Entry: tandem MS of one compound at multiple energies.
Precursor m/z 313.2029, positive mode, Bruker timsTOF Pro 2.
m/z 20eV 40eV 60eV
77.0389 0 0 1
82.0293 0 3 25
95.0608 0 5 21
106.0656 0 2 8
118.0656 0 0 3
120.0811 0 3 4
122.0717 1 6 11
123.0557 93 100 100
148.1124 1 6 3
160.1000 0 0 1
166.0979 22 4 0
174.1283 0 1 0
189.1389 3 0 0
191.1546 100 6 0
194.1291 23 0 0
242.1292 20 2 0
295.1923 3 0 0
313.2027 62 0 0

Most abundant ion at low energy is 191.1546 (C12H19N2+); at high energy it is 123.0557 (C6H7N2O+).
{"adduct": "[M+H]+", "fragments": "242.1292 C14H16N3O+; 194.1291 C10H16N3O+; 191.1546 C12H19N2+; 166.0979 C8H12N3O+; 123.0557 C6H7N2O+; 122.0717 C6H8N3+; 95.0608 C5H7N2+; 82.0293 C4H4NO+", "formula": "C18H24N4O", "smiles": "CCC1CN(c2ccccc2)CCN1C(=O)c1nc(C)[nH]c1C"}
